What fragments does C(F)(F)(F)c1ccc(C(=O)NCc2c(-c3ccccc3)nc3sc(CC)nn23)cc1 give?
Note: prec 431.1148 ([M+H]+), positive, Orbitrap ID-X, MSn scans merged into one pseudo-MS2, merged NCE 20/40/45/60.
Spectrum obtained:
mz:
75.0228,89.0385,116.0495,117.0572,128.0494,129.0572,145.0259,146.0600,173.0209,187.0324,230.0746,242.0746
relative abundance:
8,8,14,21,20,23,39,16,22,100,27,51
assignment:
C6H3+,C7H5+,C8H6N+,-,-,-,C7H4F3+,-,C8H4F3O+,-,C12H12N3S+,C13H12N3S+
